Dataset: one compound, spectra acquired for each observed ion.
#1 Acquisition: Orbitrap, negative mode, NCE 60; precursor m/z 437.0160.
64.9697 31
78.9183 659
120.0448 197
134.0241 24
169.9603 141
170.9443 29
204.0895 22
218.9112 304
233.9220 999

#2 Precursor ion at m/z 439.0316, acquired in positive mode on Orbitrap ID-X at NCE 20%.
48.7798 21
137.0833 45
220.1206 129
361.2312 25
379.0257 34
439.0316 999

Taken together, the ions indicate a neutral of 438.0233 from 437.0160 as [M-H]-, 438.0243 from 439.0316 as [M+H]+.
{"formula": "C18H19BrN2O4S", "fragments": "from the [M-H]- precursor, 233.9220 C6H5BrNO2S-, 218.9112 C6H4BrO2S-, 120.0448 C7H6NO-, 78.9183 Br-, 64.9697 HO2S-", "smiles": "COc1ccc(N2CC(CNS(=O)(=O)c3ccc(Br)cc3)CC2=O)cc1"}
